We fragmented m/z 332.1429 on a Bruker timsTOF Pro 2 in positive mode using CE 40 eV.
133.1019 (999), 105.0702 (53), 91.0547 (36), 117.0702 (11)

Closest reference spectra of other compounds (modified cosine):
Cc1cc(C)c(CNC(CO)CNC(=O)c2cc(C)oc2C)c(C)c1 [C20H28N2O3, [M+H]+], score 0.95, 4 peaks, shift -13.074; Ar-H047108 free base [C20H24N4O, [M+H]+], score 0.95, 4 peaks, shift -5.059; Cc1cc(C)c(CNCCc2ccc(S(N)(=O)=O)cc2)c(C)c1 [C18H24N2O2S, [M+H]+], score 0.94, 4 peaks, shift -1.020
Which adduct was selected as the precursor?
[M+H]+
If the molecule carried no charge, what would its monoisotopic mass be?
331.1354
Possible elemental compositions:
C17H21N3O2S (+0.5 ppm), C25H17N (-1.4 ppm), C11H24Cl2FN5O (+4.3 ppm); 53 CHNOPSFCl formulas within 10 ppm
Give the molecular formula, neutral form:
C17H21N3O2S
Class-specific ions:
91.0547 = benzyl/tropylium
Which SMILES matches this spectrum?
Cc1cc(C)c(CSc2nnc(CN3CCCC3=O)o2)c(C)c1
